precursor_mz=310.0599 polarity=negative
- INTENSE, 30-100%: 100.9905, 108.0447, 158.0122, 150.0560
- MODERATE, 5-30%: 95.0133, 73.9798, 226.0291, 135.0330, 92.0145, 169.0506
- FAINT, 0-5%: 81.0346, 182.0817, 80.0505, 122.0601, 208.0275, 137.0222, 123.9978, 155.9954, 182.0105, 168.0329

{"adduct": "[M-H]-", "neutral_mass": "311.0673", "candidate_formulas": "C13H14ClN3O4 (-0.3 ppm), C13H17Cl2F2NO (+5.3 ppm), C12H9N9S (-9.6 ppm), C13H13NO8 (+9.8 ppm); 60 CHNOPSFCl formulas within 10 ppm", "formula": "C13H14ClN3O4", "smiles": "COC(=O)c1cc(CN(C)C(=O)c2[nH]ncc2Cl)oc1C", "instrument": "Bruker timsTOF Pro 2", "collision_energy": "40 eV", "ccs": "259.8"}
